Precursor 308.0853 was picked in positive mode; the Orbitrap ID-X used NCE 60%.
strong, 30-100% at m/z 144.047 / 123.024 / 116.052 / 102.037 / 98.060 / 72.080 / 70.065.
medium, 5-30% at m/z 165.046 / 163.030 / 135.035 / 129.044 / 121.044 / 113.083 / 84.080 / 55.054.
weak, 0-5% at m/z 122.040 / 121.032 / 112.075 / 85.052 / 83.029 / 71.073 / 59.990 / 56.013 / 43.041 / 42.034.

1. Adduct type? [M+H]+
2. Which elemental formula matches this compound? C14H14FN3O2S
3. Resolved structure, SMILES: O=C(CSc1nnc(-c2ccccc2F)o1)N1CCCC1
